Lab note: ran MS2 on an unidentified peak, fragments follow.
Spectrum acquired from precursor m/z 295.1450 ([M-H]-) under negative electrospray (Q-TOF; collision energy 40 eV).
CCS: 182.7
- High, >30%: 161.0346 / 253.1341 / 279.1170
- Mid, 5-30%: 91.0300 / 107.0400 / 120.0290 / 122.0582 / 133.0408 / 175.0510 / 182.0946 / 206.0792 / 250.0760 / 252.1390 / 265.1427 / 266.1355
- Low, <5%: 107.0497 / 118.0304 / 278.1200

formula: C18H20N2O2
smiles: CCCc1cccc(CNc2ccc3c(c2)OCC(=O)N3)c1
